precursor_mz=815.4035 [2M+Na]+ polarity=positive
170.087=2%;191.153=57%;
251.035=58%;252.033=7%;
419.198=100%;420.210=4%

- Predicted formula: C21H25FN6O
- Rings/DBs: 12
- Candidate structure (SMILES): CC1CN(C(=O)Nc2ccn(-c3cccc(F)c3C#N)n2)CCN(C2CCC2)C1
- Which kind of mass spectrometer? Bruker timsTOF Pro 2
- CE: 40 eV
- Collision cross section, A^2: 281.5
